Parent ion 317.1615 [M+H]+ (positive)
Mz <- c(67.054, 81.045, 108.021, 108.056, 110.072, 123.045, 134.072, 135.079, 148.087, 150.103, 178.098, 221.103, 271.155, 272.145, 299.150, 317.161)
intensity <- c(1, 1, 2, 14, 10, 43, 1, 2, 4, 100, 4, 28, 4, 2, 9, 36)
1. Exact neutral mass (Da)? 316.1535
2. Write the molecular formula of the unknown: C16H20N4O3
3. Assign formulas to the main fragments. 299.150 C16H19N4O2+, 221.103 C10H13N4O2+, 178.098 C9H12N3O+, 150.103 C8H12N3+, 148.087 C8H10N3+, 123.045 C7H7O2+, 110.072 C5H8N3+, 108.056 C5H6N3+
4. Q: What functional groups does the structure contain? amide, lactam, furan, pyrazole
5. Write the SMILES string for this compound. CCc1ccc(C(=O)NC2CCCN(c3ccn(C)n3)C2=O)o1
6. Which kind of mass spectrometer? Bruker timsTOF Pro 2
7. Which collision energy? 20/40/60 eV combined
8. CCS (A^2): 177.7
